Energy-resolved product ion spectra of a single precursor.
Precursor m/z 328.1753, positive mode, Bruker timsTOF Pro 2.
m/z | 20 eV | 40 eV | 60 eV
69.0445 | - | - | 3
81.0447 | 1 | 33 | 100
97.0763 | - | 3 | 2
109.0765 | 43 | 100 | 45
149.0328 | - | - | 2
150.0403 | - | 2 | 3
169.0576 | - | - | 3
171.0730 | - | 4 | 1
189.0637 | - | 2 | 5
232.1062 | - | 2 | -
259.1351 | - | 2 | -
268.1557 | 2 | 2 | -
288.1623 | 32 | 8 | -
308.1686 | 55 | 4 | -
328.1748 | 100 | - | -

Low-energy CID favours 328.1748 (C15H21F3N5+), whereas high-energy CID favours 81.0447 (C4H5N2+).
Question: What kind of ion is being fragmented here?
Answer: [M+H]+
Question: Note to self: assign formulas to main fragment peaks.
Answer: 308.1686 C15H20F2N5+; 288.1623 C15H19FN5+; 109.0765 C6H9N2+; 81.0447 C4H5N2+
Question: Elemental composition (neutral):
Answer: C15H20F3N5
Question: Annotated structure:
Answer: CCn1nccc1CNCC1CCc2nc(C(F)(F)F)cn2C1
Question: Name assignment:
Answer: [(1-ethyl-1H-pyrazol-5-yl)methyl]({[2-(trifluoromethyl)-5H,6H,7H,8H-imidazo[1,2-a]pyridin-6-yl]methyl})amine
